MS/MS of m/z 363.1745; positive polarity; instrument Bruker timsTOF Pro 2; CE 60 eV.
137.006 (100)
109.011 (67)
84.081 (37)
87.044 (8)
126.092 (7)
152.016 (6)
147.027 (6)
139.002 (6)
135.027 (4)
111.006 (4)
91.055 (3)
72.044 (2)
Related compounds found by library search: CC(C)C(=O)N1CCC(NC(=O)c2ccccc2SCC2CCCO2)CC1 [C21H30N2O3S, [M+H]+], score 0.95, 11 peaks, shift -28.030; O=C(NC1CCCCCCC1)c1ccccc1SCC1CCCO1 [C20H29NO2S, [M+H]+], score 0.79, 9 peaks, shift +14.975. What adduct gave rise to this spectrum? [M+H]+. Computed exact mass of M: 362.1664. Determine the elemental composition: C19H26N2O3S. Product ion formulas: 152.016 C7H6NOS+, 147.027 C9H7S+, 137.006 C7H5OS+, 135.027 C8H7S+, 126.092 C7H12NO+, 109.011 C6H5S+, 84.081 C5H10N+. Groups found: amide, thioether, benzene ring, piperidine. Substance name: N-(1-acetylpiperidin-4-yl)-2-{[(oxolan-2-yl)methyl]sulfanyl}benzamide. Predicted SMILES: C(=O)(NC1CCN(C(C)=O)CC1)c1ccccc1SCC1CCCO1.
